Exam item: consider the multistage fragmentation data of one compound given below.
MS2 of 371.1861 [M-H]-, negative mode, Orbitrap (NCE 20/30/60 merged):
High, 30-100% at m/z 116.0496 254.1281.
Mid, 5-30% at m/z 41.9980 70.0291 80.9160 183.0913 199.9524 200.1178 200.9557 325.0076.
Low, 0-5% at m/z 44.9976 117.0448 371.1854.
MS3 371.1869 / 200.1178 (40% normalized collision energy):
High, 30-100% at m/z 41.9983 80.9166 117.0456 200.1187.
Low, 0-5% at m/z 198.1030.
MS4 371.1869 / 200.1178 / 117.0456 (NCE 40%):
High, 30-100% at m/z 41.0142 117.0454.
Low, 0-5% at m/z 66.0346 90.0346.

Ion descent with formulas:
C23H23N4O-, minus C11H9NO gives C12H14N3-, minus C5H9N gives C7H5N2-
1. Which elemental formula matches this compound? C23H24N4O
2. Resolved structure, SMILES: O=C(CCn1ccc2ccccc21)N1CCCCC1c1nc2ccccc2[nH]1
